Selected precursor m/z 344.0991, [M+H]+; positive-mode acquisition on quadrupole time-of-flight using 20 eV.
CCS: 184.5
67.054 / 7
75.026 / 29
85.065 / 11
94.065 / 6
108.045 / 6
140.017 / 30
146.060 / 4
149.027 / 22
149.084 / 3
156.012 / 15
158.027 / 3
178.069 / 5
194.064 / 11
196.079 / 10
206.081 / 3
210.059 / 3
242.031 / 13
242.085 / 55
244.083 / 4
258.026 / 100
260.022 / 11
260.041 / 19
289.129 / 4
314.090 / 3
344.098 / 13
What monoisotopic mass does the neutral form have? 343.0912
Molecular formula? C15H21NO4S2
Fragmentation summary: 260.041 C10H14NO3S2+; 258.026 C10H12NO3S2+; 242.085 C11H16NO3S+; 242.031 C10H12NO2S2+; 156.012 C6H6NO2S+; 149.027 C5H9O3S+; 140.017 C6H6NOS+; 75.026 C3H7S+
Connectivity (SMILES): C1CCC(CS(=O)(=O)c2ccc(NC(=O)C(C)SC)cc2)O1
